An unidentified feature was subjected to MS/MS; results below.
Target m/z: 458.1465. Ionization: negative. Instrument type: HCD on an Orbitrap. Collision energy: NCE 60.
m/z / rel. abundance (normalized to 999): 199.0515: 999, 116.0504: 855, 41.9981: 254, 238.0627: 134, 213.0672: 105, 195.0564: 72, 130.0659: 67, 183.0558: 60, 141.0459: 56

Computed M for [M-H]-: 458.1465 + 1.0073 = 459.1538
Candidates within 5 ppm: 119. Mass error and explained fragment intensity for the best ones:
C18H28F3NO7S -0.2 ppm, 100%
C21H25ClF3N3O3 +0.3 ppm, 100%
C19H22ClN9O3 +0.8 ppm, 100%
C24H21N5O5 -1.1 ppm, 100%
C18H22N9O4P +1.2 ppm, 100%
Tie-break: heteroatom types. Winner C24H21N5O5 (-1.1 ppm, RDBE 17); runner-up C19H22ClN9O3 needs more element kinds.
Key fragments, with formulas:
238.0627 C13H8N3O2-, loss of C11H12N2O3
213.0672 C12H9N2O2-, loss of C12H11N3O3
199.0515 C11H7N2O2-, loss of C13H13N3O3
116.0504 C8H6N-, loss of C16H14N4O5
41.9981 CNO-, loss of C23H20N4O4; cyanate
Annotation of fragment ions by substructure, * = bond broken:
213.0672 *CN1C(=O)Cn2c(cc3ccccc32)C1=O
199.0515 *N1C(=O)Cn2c(cc3ccccc32)C1=O
116.0504 *c1cc2ccccc2n1*
In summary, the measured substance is CC1(c2cccc(CNC(=O)CN3C(=O)Cn4c(cc5ccccc54)C3=O)c2)NC(=O)NC1=O, of composition C24H21N5O5.
